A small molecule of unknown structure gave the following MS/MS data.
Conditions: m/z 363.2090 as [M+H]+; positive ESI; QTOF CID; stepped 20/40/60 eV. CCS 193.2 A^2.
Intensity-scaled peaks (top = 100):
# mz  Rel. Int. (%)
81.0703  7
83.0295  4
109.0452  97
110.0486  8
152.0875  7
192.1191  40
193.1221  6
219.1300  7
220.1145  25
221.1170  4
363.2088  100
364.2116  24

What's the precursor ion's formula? C20H28FN2O3+. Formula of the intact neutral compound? C20H27FN2O3. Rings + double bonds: 8. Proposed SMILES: O=C(O)C1CCC(NC(=O)C2CCCN(Cc3cccc(F)c3)C2)CC1.
